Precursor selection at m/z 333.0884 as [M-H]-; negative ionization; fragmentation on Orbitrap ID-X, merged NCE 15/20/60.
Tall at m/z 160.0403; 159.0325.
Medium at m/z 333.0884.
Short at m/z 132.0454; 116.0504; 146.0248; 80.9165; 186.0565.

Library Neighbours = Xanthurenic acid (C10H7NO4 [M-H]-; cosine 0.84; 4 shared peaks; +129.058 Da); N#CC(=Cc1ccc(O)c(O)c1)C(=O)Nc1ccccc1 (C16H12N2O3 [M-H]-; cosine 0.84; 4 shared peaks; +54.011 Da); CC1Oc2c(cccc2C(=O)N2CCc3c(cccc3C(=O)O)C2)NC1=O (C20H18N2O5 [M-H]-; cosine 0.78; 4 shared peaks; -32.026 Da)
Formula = C19H14N2O4
Fragments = 160.0403 C9H6NO2-; 159.0325 C9H5NO2-; 132.0454 C8H6NO-; 116.0504 C8H6N-
Smiles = O=C(O)C(Cc1c[nH]c2ccccc12)N1C(=O)c2ccccc2C1=O
Name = phathalic-anhydride L-tryptophan
